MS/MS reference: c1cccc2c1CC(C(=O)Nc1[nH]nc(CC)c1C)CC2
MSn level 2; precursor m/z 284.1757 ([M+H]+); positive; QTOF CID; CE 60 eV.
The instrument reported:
{"productMz": [65.0386, 81.0446, 91.0543, 96.0561, 97.0636, 98.0715, 103.0546, 109.0765, 110.0744, 111.0794, 115.0546, 116.0623, 126.1029, 128.0626, 129.0701, 131.0859], "ab": [3, 7, 100, 6, 8, 24, 3, 6, 2, 5, 14, 22, 23, 5, 13, 29], "annotation": ["C5H5+", "C4H5N2+", "C7H7+", "C4H6N3+", "", "C4H8N3+", "C8H7+", "C6H9N2+", "", "", "C9H7+", "C9H8+", "C6H12N3+", "C10H8+", "C10H9+", "C10H11+"]}
